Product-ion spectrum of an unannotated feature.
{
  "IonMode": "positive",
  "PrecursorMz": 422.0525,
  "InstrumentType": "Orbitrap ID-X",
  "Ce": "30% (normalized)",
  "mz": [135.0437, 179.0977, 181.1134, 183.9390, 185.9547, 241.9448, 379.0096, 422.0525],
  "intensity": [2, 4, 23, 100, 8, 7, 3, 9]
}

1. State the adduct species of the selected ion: [M+H]+
2. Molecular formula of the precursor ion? C18H18BrFN3O3+
3. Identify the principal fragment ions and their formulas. 241.9448 C8H5BrNO3+, 185.9547 C6H5BrNO+, 183.9390 C6H3BrNO+, 181.1134 C10H14FN2+, 179.0977 C10H12FN2+
4. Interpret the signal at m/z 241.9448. C8H5BrNO3+
5. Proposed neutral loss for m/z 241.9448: C10H13FN2
6. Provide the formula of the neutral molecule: C18H17BrFN3O3
7. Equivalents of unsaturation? 11
8. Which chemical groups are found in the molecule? ester; amide; aniline nitrogen; benzene ring; pyridine; piperazine; aryl fluoride
9. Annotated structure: O=C(OCC(=O)N1CCN(c2ccc(F)cc2)CC1)c1cncc(Br)c1
